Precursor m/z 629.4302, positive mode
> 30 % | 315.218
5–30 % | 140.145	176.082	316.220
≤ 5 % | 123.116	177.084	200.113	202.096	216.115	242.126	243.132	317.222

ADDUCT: [2M+H]+
FORMULA: C18H26N4O
SMILES: Cc1ccc2nc(NC3CC(C)(C)NC(C)(C)C3)cc(=O)n2c1
INSTRUMENT: Bruker timsTOF Pro 2
COLLISION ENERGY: 20/40/60 eV combined
CCS: 266.8
